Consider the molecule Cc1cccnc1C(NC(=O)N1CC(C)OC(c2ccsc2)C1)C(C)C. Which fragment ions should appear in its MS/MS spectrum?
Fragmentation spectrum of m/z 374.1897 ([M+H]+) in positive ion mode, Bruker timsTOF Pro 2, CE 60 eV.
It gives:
106.0654=28 C7H8N+
107.0731=31 C7H9N+
118.0654=23
119.0640=4
120.0809=6
132.0810=12 C9H10N+
133.0887=13 C9H11N+
148.1123=100 C10H14N+
CCS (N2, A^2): 189.2
